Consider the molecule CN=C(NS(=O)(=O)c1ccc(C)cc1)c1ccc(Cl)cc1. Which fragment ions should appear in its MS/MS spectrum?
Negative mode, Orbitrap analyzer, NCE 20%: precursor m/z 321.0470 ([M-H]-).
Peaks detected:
321.0468 100 C15H14ClN2O2S-
120.0813 56 C8H10N-
155.0167 6 C7H7O2S-
135.9952 4 C7H3ClN-
